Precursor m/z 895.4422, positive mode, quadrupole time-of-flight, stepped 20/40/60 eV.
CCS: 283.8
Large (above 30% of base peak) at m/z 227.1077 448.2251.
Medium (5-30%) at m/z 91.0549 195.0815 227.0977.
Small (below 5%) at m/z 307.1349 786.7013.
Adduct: [2M+H]+. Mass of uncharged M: 447.2158. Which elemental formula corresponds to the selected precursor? C52H59N6O8+. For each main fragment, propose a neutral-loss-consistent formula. 448.2251 C26H30N3O4+, 227.1077 C15H15O2+, 195.0815 C14H11O+. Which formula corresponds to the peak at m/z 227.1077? C15H15O2+. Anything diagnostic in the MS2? 91.0549 = benzyl/tropylium. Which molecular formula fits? C26H29N3O4. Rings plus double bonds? 14. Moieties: amide, methoxy, aniline nitrogen, benzene ring, pyridine, morpholine. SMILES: COc1cc(CN(C)C(=O)c2cc(N3CCOCC3)ccn2)ccc1OCc1ccccc1. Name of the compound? N-{[4-(benzyloxy)-3-methoxyphenyl]methyl}-N-methyl-4-(morpholin-4-yl)pyridine-2-carboxamide.
